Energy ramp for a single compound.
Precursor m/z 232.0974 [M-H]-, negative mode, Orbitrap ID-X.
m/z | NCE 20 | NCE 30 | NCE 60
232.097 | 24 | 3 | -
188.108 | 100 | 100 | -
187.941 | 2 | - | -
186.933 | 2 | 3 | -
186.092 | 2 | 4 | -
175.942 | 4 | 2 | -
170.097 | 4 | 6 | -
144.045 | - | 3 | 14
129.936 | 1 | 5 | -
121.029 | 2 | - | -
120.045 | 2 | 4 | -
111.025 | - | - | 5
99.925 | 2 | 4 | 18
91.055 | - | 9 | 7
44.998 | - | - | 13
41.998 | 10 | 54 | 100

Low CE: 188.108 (C12H14NO-) most intense. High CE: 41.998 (CNO-) most intense.
Q: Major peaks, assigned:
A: 188.108 C12H14NO-; 44.998 CHO2-; 41.998 CNO-
Q: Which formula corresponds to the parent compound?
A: C13H15NO3
Q: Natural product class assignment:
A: Alkaloids / Pseudoalkaloids / Isoindole alkaloids
Q: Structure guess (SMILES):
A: CC(C)C(C(=O)O)N1Cc2ccccc2C1=O
Q: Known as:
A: (2R)-3-methyl-2-(1-oxo-2,3-dihydro-1H-isoindol-2-yl)butanoic acid
Q: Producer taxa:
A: Hericium erinaceus
